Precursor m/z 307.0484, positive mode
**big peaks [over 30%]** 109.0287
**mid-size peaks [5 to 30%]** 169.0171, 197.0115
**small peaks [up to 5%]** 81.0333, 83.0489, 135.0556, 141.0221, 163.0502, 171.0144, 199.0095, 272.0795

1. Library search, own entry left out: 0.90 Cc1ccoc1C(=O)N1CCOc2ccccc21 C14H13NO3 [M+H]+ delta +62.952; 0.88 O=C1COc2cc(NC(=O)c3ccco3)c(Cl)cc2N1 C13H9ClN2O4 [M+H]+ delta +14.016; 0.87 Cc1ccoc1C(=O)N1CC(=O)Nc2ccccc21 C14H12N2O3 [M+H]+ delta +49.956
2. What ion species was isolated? [M+H]+
3. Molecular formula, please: C14H11ClN2O4
4. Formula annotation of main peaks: 197.0115 C8H6ClN2O2+, 169.0171 C7H6ClN2O+, 109.0287 C6H5O2+
5. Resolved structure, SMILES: Cc1ccoc1C(=O)Nc1cc2c(cc1Cl)NC(=O)CO2
6. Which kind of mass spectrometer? Bruker timsTOF Pro 2
7. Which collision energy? 40 eV
8. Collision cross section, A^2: 167.1
